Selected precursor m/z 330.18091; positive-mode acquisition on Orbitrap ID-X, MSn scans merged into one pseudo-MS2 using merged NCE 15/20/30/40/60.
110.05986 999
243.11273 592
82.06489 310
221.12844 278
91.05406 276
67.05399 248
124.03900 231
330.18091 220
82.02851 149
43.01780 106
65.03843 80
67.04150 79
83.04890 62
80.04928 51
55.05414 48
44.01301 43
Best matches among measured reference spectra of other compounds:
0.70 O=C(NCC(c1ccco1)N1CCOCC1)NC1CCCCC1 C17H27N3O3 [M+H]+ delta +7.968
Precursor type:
[M+H]+
Enter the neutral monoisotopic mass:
329.1739
Molecular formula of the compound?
C18H23N3O3
Deduce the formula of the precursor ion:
C18H24N3O3+
Main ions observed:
243.11273 C14H15N2O2+; 221.12844 C12H17N2O2+; 110.05986 C6H8NO+; 91.05406 C7H7+; 82.06489 C5H8N+
Which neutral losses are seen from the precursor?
C4H9NO (morpholine) to 243.11273
Do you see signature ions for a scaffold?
91.05406 = benzyl/tropylium
Predicted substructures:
tertiary amine; urea; benzene ring; morpholine; furan
Write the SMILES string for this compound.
O=C(NCc1ccccc1)NCC(c1ccco1)N1CCOCC1
